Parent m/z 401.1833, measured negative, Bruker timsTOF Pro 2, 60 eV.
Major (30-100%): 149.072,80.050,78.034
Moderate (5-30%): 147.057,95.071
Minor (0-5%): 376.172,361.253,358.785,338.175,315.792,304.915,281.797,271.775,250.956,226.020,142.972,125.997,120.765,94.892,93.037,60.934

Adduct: [M+HCOO]-
Candidate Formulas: C19H24N4O3 (+0.7 ppm), C14H24F4N4O2 (+4.4 ppm), C16H28N4O3S (-8.7 ppm); 51 CHNOPSFCl formulas within 10 ppm
Formula: C19H24N4O3
Smiles: O=C(NCC1CC(c2nc(C3CC3)no2)CC1O)c1cccn1C1CC1
